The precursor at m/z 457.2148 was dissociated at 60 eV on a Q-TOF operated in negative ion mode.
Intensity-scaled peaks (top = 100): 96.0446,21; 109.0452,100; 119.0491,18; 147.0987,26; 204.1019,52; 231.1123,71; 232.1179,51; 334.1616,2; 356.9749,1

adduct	[M+HCOO]-
formula	C24H29FN2O3
rdbe	11
groups	alcohol, urea, benzene ring, piperidine, aryl fluoride
name	4-[(4-fluorophenyl)methyl]-4-hydroxy-N-(2-phenyloxan-4-yl)piperidine-1-carboxamide
smiles	O=C(NC1CCOC(c2ccccc2)C1)N1CCC(O)(Cc2ccc(F)cc2)CC1
